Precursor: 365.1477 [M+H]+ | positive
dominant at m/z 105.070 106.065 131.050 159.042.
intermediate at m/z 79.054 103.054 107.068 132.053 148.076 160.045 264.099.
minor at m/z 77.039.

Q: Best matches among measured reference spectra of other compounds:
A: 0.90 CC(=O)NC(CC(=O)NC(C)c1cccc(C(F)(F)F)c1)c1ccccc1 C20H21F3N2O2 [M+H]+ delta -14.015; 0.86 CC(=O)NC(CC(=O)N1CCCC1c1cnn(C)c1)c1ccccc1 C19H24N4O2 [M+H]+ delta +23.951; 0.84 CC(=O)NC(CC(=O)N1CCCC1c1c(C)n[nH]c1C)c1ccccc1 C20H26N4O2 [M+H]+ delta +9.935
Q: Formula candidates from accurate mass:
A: C14H25N2O7P (+1.3 ppm), C19H19F3N2O2 (+1.5 ppm), C21H26ClFS (-6.5 ppm), C14H20N8O2S (-7.1 ppm); 97 CHNOPSFCl formulas within 10 ppm
Q: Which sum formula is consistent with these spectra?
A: C19H19F3N2O2
Q: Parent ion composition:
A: C19H20F3N2O2+
Q: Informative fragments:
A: 77.039 = phenyl
Q: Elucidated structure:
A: c1ccc(C(CC(=O)NCc2ccc(C(F)(F)F)cc2)NC(C)=O)cc1
Q: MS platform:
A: Bruker timsTOF Pro 2
Q: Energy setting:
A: 40 eV
Q: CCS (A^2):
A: 190.2
